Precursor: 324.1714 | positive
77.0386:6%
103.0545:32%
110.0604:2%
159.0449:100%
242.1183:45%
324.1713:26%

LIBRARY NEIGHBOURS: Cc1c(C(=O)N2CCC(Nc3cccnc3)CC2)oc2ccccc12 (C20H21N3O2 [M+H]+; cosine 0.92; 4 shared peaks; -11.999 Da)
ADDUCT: [M+H]+
CANDIDATE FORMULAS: C14H24F3N3S (-0.6 ppm), C10H23FN7O2P (+2.0 ppm), C19H21N3O2 (+2.3 ppm); 28 CHNOPSFCl formulas within 10 ppm
FORMULA: C19H21N3O2
DIAGNOSTIC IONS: 77.0386 = phenyl
SMILES: Cc1ccc2oc(C(=O)N3CCCC(n4ccnc4C)C3)cc2c1
NAME: 1-(5-methyl-1-benzofuran-2-carbonyl)-3-(2-methyl-1H-imidazol-1-yl)piperidine
INSTRUMENT: Bruker timsTOF Pro 2
COLLISION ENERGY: 20/40/60 eV combined
CCS: 183.6
